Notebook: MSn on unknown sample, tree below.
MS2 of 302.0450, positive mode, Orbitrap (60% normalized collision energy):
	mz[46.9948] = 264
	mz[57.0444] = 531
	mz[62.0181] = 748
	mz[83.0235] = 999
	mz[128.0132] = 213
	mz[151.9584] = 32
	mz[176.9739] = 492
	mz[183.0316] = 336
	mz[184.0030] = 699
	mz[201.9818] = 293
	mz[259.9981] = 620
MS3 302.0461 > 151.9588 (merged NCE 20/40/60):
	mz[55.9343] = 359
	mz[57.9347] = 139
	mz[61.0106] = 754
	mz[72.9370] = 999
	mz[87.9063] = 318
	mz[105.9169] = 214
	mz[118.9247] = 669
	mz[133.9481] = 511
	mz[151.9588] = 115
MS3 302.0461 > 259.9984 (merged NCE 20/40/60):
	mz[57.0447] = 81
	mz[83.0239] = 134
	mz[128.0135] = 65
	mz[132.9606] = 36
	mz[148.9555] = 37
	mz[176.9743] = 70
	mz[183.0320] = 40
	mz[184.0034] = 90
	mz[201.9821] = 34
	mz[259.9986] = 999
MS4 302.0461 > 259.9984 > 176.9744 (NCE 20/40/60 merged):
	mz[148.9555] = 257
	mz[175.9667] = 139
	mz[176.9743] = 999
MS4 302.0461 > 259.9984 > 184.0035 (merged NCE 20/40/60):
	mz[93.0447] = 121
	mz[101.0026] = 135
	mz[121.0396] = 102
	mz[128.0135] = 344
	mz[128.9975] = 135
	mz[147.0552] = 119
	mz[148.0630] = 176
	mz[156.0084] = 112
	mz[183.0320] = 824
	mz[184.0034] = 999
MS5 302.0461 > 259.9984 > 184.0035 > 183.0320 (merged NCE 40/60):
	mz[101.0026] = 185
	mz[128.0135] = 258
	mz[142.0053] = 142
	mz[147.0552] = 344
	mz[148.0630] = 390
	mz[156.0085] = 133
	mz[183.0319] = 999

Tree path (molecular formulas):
C12H14Cl2N3O2+ -(C3H6)-> C9H8Cl2N3O2+
ADDUCT	[M+H]+
FORMULA	C12H13Cl2N3O2
SMILES	Cc1n[nH]c(=O)n1-c1cc(OC(C)C)c(Cl)cc1Cl
